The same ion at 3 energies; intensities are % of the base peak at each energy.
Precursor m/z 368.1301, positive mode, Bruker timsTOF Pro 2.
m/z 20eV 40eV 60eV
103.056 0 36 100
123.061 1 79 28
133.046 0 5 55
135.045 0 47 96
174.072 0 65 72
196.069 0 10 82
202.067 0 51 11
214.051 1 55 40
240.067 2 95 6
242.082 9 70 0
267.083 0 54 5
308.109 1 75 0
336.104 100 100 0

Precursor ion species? [M+H]+
What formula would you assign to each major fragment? 336.104 C20H15FNO3+; 308.109 C19H15FNO2+; 267.083 C17H12FO2+; 174.072 C11H9FN+; 133.046 C9H6F+
Which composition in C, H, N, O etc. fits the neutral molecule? C21H18FNO4
Give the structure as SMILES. COCCN1C(=O)c2oc3ccc(C)cc3c(=O)c2C1c1ccc(F)cc1
What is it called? 1-(4-fluorophenyl)-2-(2-methoxyethyl)-7-methyl-1H,2H,3H,9H-chromeno[2,3-c]pyrrole-3,9-dione
